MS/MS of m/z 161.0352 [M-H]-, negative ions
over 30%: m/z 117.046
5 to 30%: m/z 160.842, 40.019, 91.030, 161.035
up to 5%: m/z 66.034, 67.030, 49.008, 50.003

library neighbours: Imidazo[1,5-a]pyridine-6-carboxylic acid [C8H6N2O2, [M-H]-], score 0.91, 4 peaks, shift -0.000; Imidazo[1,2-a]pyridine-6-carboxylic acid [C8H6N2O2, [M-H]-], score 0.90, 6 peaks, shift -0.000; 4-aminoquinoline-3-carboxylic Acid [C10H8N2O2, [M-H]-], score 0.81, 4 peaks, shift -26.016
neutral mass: 162.0429
formula: C8H6N2O2
neutral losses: CO2 (carbon dioxide) to 117.046
smiles: c1cnc2cc(C(=O)O)ccn12
instrument: Orbitrap ID-X, MSn scans merged into one pseudo-MS2
collision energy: stepped or merged NCE 20/30/40/60
